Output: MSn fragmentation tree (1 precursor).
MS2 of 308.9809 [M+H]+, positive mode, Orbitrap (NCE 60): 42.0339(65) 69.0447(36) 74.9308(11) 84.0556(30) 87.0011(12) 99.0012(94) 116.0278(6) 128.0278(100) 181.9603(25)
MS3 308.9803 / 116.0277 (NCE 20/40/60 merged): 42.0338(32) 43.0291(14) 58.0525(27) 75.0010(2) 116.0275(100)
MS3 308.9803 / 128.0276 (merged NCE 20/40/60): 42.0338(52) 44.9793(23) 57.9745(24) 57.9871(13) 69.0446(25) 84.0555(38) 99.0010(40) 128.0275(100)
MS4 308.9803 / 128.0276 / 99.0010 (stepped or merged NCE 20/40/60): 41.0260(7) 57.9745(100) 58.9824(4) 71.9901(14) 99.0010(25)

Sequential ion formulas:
C11H10BrN4S+, minus C8H4BrN gives C3H6N3S+
C11H10BrN4S+, minus C7H4BrN gives C4H6N3S+, minus CH3N gives C3H3N2S+
1. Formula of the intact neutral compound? C11H9BrN4S
2. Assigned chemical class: Organosulfur compounds > Thioethers > Aryl thioethers
3. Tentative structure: C1Sc2nnc(C)n2N=C1c1ccc(Br)cc1
